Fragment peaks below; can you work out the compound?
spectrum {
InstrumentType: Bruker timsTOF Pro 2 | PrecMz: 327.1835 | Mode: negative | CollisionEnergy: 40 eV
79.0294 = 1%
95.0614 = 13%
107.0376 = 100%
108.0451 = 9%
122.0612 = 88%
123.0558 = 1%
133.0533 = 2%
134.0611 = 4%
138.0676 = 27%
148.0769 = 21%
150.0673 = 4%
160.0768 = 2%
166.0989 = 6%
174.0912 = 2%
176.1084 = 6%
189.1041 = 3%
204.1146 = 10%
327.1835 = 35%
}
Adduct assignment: [M-H]-. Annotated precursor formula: C18H23N4O2-. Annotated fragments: 148.0769 C9H10NO-; 138.0676 C6H8N3O-; 122.0612 C7H8NO-. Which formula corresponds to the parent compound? C18H24N4O2. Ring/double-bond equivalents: 9. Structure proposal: COc1cccc(NC2CCN(C(=O)c3n[nH]c(C)c3C)CC2)c1.
